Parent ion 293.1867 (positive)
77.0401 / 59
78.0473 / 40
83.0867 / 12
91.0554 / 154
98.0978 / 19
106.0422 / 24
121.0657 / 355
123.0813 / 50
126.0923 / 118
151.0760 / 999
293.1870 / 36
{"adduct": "[M+H]+", "candidate_formulas": "C16H24N2O3 (+2.5 ppm), C14H29O4P (-3.2 ppm), C16H24F4 (-6.8 ppm), C13H28N2O3S (-9.0 ppm); 14 CHNOPSFCl formulas within 10 ppm", "formula": "C16H24N2O3", "diagnostic_ions": "91.0554 = benzyl/tropylium, 77.0401 = phenyl", "smiles": "COc1ccc(OC)c(CNC(=O)N2CCCCCC2)c1", "instrument": "Bruker timsTOF Pro 2", "collision_energy": "stepped 20/40/60 eV", "ccs": "171.2"}
